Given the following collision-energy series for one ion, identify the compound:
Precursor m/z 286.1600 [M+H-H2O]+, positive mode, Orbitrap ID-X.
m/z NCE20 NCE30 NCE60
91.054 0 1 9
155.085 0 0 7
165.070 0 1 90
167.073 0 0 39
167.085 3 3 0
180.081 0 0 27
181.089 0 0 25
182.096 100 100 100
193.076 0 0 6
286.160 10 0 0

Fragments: 182.096 C13H12N+; 181.089 C13H11N+; 180.081 C13H10N+; 165.070 C13H9+
Formula: C21H21NO
Smiles: OC(CC(Nc1ccccc1)c1ccccc1)c1ccccc1
Name: 3-Anilino-1,3-diphenyl-1-propanol
